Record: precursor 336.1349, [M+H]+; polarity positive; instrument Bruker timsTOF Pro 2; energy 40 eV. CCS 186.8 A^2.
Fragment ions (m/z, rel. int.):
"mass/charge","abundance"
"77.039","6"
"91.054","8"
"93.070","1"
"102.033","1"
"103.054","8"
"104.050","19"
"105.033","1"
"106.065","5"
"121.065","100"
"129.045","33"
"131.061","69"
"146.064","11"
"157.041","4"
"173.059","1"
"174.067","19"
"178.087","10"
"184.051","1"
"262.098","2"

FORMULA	C19H17N3O3
NAME	methyl 3-phenyl-3-[(quinoxalin-2-yl)formamido]propanoate
SMILES	COC(=O)CC(NC(=O)c1cnc2ccccc2n1)c1ccccc1
